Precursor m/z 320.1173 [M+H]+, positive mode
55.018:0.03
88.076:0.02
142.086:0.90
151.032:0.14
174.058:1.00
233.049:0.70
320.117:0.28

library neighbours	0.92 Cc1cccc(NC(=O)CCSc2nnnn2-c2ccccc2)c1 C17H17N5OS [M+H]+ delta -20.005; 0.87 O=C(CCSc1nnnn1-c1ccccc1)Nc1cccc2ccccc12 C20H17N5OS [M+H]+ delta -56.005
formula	C14H17N5O2S
groups	amide; thioether; benzene ring; morpholine
smiles	C(=O)(CCSc1nnnn1-c1ccccc1)N1CCOCC1
instrument	Orbitrap ID-X
collision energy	NCE 15
